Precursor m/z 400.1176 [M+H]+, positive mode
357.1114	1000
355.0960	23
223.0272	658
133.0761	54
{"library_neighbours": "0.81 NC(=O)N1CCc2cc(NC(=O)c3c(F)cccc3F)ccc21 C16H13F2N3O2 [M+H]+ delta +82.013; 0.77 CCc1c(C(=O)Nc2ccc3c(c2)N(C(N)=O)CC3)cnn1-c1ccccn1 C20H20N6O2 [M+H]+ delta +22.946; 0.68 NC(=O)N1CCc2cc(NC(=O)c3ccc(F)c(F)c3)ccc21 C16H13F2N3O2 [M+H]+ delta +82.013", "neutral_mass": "399.1098", "candidate_formulas": "C19H18ClN5O3 (+1.3 ppm), C16H19ClFN5O4 (-1.6 ppm), C18H26NO3PS2 (+2.9 ppm), C11H22ClN7O5S (+2.9 ppm), C12H20F3N7OS2 (-4.9 ppm); 81 CHNOPSFCl formulas within 5 ppm", "formula": "C19H18ClN5O3", "precursor_ion": "C19H19ClN5O3+", "groups": "amide, urea, benzene ring, aryl chloride", "smiles": "NC(=O)N1CCc2cc(NC(=O)c3cc(N4CCNC4=O)ccc3Cl)ccc21", "instrument": "Orbitrap ID-X", "collision_energy": "NCE 20%"}
